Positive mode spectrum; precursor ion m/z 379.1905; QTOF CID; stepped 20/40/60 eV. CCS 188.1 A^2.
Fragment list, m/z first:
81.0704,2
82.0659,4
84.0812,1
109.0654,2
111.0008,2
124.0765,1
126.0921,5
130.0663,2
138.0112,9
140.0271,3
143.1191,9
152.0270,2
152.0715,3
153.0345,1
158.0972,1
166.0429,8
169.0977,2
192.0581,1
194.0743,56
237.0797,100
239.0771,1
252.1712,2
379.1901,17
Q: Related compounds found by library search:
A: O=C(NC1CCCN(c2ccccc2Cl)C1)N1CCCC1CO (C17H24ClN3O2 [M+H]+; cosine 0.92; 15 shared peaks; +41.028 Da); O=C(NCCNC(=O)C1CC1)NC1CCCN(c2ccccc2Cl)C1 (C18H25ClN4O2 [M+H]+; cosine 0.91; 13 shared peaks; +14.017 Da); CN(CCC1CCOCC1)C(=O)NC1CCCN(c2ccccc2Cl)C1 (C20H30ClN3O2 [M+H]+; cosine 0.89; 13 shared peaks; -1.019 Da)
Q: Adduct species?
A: [M+H]+
Q: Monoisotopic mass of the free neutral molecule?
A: 378.1823
Q: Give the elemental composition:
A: C19H27ClN4O2
Q: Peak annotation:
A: 237.0797 C12H14ClN2O+, 194.0743 C11H13ClN+, 166.0429 C9H9ClN+, 143.1191 C7H15N2O+, 140.0271 C7H7ClN+, 138.0112 C7H5ClN+, 126.0921 C7H12NO+, 82.0659 C5H8N+
Q: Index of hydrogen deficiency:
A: 8
Q: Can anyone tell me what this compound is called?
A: 4-(carbamoylmethyl)-N-[1-(2-chlorophenyl)piperidin-3-yl]piperidine-1-carboxamide
Q: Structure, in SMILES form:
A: NC(=O)CC1CCN(C(=O)NC2CCCN(c3ccccc3Cl)C2)CC1
